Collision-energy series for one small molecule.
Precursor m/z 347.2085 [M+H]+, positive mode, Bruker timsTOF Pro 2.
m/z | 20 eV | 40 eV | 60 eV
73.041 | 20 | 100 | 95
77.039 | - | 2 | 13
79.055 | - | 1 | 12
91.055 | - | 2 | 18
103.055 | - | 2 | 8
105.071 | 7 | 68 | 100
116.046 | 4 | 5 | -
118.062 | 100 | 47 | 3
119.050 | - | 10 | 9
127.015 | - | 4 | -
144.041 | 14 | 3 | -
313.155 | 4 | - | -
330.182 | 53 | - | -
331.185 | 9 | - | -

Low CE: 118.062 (C3H8N3O2+) most intense. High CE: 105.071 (C8H9+) most intense.
Question: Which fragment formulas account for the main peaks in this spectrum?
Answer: 330.182 C18H24N3O3+; 144.041 C4H6N3O3+; 118.062 C3H8N3O2+; 105.071 C8H9+; 91.055 C7H7+; 79.055 C6H7+; 77.039 C6H5+; 73.041 C2H5N2O+
Question: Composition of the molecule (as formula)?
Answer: C18H26N4O3
Question: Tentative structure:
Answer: Cc1ccccc1C1(CNC(=O)NC(C(N)=O)C(N)=O)CCCCC1
